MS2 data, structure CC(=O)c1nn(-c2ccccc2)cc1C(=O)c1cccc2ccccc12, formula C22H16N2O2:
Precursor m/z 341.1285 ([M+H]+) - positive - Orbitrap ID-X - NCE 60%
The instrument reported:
+++ (>30%): m/z 213.066; 43.018; 171.055
++ (5-30%): m/z 104.049
+ (<5%): m/z 116.049; 143.060
